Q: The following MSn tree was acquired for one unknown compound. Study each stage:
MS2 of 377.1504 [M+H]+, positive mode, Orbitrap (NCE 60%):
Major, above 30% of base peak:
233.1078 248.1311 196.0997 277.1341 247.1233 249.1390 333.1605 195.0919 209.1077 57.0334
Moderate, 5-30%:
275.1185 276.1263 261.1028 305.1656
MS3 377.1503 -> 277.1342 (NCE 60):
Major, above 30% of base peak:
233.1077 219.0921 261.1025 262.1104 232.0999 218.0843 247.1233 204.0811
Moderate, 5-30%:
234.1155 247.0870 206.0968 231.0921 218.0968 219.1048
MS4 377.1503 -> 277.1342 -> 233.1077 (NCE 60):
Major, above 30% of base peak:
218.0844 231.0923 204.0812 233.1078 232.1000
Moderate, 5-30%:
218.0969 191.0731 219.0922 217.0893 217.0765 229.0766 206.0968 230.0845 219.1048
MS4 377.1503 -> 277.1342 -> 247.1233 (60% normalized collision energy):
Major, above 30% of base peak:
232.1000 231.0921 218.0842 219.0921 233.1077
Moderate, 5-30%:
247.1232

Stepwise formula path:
C22H21N2O4+ -(C4H4O3)-> C18H17N2O+ -(C2H4O)-> C16H13N2+
C22H21N2O4+ -(C4H4O3)-> C18H17N2O+ -(CH2O)-> C17H15N2+
- What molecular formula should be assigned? C22H20N2O4
- Connectivity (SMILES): CCc1c2c(nc3ccccc13)-c1cc3c(c(=O)n1C2)COC(=O)C3(O)CC
- Common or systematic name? 7-Ethylcamptothecin
